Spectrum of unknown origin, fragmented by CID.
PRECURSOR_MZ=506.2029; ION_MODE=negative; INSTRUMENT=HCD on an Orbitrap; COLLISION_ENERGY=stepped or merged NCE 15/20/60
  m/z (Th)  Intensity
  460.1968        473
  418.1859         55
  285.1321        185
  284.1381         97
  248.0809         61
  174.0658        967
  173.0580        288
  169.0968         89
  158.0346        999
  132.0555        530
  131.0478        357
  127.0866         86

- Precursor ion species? [M+HCOO]-
- Neutral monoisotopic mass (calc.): 461.2063
- Determine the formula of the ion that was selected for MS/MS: C26H28N5O6-
- Interpreted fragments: 460.1968 C25H26N5O4-; 174.0658 C9H8N3O-; 158.0346 C8H4N3O-; 132.0555 C7H6N3-; 131.0478 C7H5N3-
- Which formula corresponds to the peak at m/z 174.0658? C9H8N3O-
- Which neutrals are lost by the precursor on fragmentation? CH2O2 (formic acid from the adduct) to 460.1968
- From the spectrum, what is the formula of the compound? C25H27N5O4
- What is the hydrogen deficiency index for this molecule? 15
- What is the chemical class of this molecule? Oxadiazoles
- Functional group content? amide, benzene ring, piperidine
- SMILES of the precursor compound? CC(=O)Nc1ccc(CC(=O)N2CCCC(c3nc(-c4ccc(NC(C)=O)cc4)no3)C2)cc1
- Which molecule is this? N-[4-(5-{1-[2-(4-ACETAMIDOPHENYL)ACETYL]PIPERIDIN-3-YL}-1,2,4-OXADIAZOL-3-YL)PHENYL]ACETAMIDE
